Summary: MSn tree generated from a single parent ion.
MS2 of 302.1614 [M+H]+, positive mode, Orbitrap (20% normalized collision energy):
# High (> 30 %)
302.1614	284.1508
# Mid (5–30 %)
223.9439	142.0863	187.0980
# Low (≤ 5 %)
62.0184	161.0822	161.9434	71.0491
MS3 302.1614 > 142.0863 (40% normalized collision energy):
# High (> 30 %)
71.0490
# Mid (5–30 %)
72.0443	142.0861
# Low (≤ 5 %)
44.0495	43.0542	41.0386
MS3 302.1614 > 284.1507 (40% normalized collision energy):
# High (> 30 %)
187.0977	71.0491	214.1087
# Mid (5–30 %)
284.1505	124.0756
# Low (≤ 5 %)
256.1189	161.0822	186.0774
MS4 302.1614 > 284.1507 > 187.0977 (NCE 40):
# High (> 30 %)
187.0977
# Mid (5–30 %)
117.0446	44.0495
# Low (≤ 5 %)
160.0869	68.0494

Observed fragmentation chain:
C15H20N5O2+ -(C8H8N4)-> C7H12NO2+
C15H20N5O2+ -(H2O)-> C15H18N5O+ -(C5H7NO)-> C10H11N4+
{"formula": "C15H19N5O2", "smiles": "O=C(NCCNc1cc(-n2cccc2)ncn1)C1CCCO1"}
